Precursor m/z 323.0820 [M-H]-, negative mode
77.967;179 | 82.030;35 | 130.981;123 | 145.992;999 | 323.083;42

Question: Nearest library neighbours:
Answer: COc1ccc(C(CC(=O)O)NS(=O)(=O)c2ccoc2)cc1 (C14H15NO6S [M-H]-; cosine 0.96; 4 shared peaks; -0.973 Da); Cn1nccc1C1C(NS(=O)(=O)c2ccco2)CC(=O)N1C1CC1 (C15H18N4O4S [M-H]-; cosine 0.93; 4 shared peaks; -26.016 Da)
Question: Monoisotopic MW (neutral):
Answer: 324.0892
Question: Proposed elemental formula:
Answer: C13H16N4O4S
Question: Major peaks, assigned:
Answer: 145.992 C4H4NO3S-; 130.981 C4H3O3S-; 77.967 NO2S-
Question: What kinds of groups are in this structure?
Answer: lactam; sulfonamide; furan; pyrazole
Question: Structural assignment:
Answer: CN1C(=O)CC(NS(=O)(=O)c2ccco2)C1c1ccnn1C
Question: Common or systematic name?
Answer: N-[(2R,3R)-1-methyl-2-(1-methyl-1H-pyrazol-5-yl)-5-oxopyrrolidin-3-yl]furan-2-sulfonamide
Question: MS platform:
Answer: Bruker timsTOF Pro 2
Question: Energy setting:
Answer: 40 eV
Question: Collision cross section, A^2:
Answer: 169.6
